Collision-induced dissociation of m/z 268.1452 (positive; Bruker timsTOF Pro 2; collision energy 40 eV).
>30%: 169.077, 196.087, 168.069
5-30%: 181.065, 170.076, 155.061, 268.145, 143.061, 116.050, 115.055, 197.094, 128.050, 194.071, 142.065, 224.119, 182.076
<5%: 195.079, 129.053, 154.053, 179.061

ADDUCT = [M+H]+
NEUTRAL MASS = 267.1372
PRECURSOR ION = C16H18N3O+
FRAGMENTS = 224.119 C14H14N3+, 196.087 C12H10N3+, 194.071 C12H8N3+, 169.077 C11H9N2+, 168.069 C11H8N2+, 155.061 C10H7N2+, 143.061 C9H7N2+, 128.050 C9H6N+
FORMULA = C16H17N3O
RDBE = 10
GROUPS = aniline nitrogen; nitrile; benzene ring; pyridine; morpholine
SMILES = CC1(C)CN(c2c(C#N)cnc3ccccc23)CCO1
